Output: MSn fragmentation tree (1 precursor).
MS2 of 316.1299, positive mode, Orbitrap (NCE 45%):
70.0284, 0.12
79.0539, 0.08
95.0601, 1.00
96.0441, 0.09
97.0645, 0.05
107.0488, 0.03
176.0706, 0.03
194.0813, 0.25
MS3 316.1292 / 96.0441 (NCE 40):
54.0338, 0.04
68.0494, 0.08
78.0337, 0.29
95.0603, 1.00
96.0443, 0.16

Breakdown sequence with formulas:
C16H18N3O4+, minus C11H12N2O3 gives C5H6NO+
1. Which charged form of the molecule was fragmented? [M+H]+
2. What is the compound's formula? C16H17N3O4
3. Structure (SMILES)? CC(C(=O)Nc1ccncc1)N1C(=O)C2C3CCC(O3)C2C1=O
